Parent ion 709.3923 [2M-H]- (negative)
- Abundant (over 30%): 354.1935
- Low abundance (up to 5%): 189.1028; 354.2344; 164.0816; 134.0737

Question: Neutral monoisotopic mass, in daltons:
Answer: 355.2008
Question: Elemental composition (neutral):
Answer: C19H25N5O2
Question: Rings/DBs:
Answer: 10
Question: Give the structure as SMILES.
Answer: Cc1n[nH]c(C2CCOC2CN(C)C(=O)c2ccc(C3CC3)nc2C)n1
Question: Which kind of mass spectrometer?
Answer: Bruker timsTOF Pro 2
Question: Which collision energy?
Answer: 40 eV
Question: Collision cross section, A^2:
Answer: 264.5
